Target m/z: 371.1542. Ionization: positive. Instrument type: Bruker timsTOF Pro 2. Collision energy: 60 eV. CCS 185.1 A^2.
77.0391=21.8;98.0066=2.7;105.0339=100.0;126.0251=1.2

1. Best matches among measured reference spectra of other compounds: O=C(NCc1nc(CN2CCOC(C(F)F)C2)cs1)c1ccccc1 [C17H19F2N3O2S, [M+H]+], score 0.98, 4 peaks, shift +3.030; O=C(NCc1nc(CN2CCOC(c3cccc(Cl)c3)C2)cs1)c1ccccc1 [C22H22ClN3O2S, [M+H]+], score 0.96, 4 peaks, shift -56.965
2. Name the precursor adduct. [M+H]+
3. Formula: C19H22N4O2S
4. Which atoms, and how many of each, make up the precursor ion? C19H23N4O2S+
5. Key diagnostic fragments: 105.0339 = benzoyl; 77.0391 = phenyl
6. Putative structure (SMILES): O=C(NCc1nc(CN2CCN3C(=O)CCC3C2)cs1)c1ccccc1
